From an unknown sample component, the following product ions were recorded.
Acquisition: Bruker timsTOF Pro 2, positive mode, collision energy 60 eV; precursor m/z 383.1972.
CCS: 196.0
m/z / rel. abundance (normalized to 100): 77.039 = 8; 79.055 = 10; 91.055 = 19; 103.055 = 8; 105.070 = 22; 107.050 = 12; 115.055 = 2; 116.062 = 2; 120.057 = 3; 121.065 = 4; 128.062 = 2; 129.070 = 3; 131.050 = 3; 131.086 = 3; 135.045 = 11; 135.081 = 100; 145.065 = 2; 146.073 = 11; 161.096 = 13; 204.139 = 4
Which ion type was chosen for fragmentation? [M+H]+
Which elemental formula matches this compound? C22H26N2O4
Structure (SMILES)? COc1ccc2c(c1)CCCN(C(C)C(=O)NCc1ccc(C(=O)O)cc1)C2
